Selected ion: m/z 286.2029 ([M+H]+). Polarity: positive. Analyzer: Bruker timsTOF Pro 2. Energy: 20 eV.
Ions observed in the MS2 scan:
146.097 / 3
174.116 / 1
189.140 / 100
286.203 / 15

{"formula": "C16H23N5", "groups": "tertiary amine; aniline nitrogen; benzene ring; piperazine", "smiles": "n1nc(CN2CCN(c3cccc(C)c3)CC2)n(C)c1C"}
